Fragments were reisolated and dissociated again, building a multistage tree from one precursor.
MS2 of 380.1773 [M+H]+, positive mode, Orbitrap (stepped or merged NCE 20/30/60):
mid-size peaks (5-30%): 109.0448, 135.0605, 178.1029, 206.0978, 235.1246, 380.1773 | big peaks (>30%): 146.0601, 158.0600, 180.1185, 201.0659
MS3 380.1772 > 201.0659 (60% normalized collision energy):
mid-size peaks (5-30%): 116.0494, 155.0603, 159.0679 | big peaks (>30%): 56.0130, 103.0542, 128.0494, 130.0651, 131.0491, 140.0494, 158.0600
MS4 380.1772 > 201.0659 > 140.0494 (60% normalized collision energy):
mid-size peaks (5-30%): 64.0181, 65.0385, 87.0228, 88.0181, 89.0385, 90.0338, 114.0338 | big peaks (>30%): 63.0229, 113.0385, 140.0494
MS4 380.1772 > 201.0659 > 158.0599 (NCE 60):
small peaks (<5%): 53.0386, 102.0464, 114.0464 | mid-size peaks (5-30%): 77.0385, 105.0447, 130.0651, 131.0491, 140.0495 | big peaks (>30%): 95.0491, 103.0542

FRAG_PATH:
C22H23FN3O2+ -(C11H14FN)-> C11H9N2O2+ -(CH3NO2)-> C10H6N+
C22H23FN3O2+ -(C11H14FN)-> C11H9N2O2+ -(CHNO)-> C10H8NO+
Q: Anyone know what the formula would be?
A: C22H22FN3O2
Q: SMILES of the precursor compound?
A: O=C(NCc1c[nH]c(=O)c2ccccc12)N1CCCCC1c1ccc(F)cc1
